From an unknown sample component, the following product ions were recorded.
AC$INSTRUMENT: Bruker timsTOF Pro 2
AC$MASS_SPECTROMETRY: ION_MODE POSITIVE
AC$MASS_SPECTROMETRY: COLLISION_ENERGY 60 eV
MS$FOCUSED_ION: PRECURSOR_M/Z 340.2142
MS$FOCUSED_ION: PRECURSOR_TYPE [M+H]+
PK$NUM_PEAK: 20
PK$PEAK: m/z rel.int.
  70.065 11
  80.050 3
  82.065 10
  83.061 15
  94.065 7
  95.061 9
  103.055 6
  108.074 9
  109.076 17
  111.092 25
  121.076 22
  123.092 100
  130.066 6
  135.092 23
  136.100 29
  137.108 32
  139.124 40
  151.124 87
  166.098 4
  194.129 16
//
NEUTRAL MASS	339.2059
PRECURSOR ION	C19H26N5O+
FRAGMENTS	151.124 C9H15N2+, 139.124 C8H15N2+, 137.108 C8H13N2+, 136.100 C8H12N2+, 135.092 C8H11N2+, 123.092 C7H11N2+, 121.076 C7H9N2+, 111.092 C6H11N2+
FORMULA	C19H25N5O
RDBE	10
GROUPS	nitrile; urea; benzene ring; pyrazole
SMILES	CCc1nn(C)c(CC)c1CNC(=O)NC(C)c1ccc(C#N)cc1
